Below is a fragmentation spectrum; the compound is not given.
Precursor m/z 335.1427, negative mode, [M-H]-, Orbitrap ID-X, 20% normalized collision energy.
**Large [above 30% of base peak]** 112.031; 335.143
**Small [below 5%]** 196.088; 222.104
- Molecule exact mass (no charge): 336.1510
- Report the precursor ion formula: C15H17F2N6O-
- Annotate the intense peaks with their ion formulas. 112.031 C4H3FN3-
- Any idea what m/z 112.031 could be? C4H3FN3-
- Loss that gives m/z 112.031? C11H14FN3O
- From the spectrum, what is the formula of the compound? C15H18F2N6O
- Degrees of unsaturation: 9
- Detected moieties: piperazine; pyrimidine; aryl fluoride
- Structure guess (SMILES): CC(C)c1nc(N2CCN(c3ncncc3F)CC2)[nH]c(=O)c1F
